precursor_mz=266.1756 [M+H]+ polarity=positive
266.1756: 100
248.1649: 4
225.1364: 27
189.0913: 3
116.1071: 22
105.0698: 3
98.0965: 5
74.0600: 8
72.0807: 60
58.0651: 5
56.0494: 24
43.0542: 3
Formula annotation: C15H23NO3
Assign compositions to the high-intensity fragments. 248.1649 C15H22NO2+; 225.1364 C12H19NO3+; 116.1071 C6H14NO+; 98.0965 C6H12N+; 74.0600 C3H8NO+; 72.0807 C4H10N+; 58.0651 C3H8N+; 56.0494 C3H6N+
What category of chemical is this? Benzenoids / Phenol ethers
Substructures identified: alcohol, secondary amine, benzene ring
Can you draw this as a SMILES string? C=CCOc1ccccc1OCC(O)CNC(C)C
Best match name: oxprenolol
Instrument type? Orbitrap ID-X
Which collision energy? stepped or merged NCE 15/20/60
